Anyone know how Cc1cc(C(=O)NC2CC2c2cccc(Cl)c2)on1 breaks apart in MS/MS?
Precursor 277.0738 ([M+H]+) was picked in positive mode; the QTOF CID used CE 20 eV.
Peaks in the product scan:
Major, over 30%	110.0241	151.0313	277.0747
Moderate, 5 to 30%	82.0292	115.0548	116.0618	125.0158	127.0509	139.0508	167.0506	169.0423	194.0383	234.0690	236.0481	259.0640
Minor, up to 5%	84.0446	218.0376	232.0533	249.0796
